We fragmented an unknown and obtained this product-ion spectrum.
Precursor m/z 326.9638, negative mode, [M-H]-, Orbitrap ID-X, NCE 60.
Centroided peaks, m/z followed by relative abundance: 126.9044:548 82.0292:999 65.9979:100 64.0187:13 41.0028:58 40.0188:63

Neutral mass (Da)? 327.9709. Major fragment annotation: 126.9044 I-, 82.0292 C4H4NO-, 65.9979 C3NO-, 40.0188 C2H2N-. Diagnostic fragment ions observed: 126.9044 = iodide. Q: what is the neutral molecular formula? C11H9IN2O2. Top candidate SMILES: n1cc(C(=O)Nc2ccc(I)cc2)c(C)o1.
